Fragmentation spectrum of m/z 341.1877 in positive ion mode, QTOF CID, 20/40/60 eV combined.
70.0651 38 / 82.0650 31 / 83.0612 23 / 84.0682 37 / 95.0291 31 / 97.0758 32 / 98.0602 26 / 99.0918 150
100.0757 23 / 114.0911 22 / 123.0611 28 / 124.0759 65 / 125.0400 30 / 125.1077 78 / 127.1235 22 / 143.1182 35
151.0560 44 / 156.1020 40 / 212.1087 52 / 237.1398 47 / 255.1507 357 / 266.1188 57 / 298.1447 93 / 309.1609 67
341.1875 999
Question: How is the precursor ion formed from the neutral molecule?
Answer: [M+H]+
Question: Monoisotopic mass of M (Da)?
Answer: 340.1798
Question: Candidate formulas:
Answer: C17H25FN2O4 (+1.7 ppm), C20H24F4 (-2.9 ppm), C15H30F2N2S2 (-4.2 ppm), C15H33ClN2S2 (+9.0 ppm); 40 CHNOPSFCl formulas within 10 ppm
Question: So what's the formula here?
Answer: C17H25FN2O4
Question: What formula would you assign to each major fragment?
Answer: 309.1609 C16H22FN2O3+; 298.1447 C15H21FNO4+; 266.1188 C14H17FNO3+; 255.1507 C13H20FN2O2+; 212.1087 C11H15FNO2+; 125.1077 C7H13N2+; 124.0759 C7H10NO+; 99.0918 C5H11N2+
Question: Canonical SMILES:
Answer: COCCC(=O)N1CCN(CC(O)COc2ccc(F)cc2)CC1
